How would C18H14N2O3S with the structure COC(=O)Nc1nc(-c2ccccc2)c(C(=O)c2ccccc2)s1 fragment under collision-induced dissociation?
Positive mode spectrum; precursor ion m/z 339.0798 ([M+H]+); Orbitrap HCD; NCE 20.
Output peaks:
{"ions": [[105.033, 3, "C7H5O+"], [307.053, 32, "C17H11N2O2S+"], [339.079, 100, "C18H15N2O3S+"]]}
